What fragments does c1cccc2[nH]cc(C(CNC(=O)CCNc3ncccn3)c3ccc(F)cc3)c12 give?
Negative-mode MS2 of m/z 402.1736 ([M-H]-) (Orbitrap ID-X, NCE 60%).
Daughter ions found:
94.0402|100 <C4H4N3->
95.0294|73 <C6H4F->
58.0291|45 <C2H4NO->
41.9980|14 <CNO->
128.0495|12 <C9H6N->
224.0864|8 <C15H11FN->
223.0787|8 <C15H10FN->
236.0863|7 <C16H11FN->
70.0291|4 <C3H4NO->
116.0495|4 <C8H6N->
147.0663|3 <C7H7N4->
139.0193|3
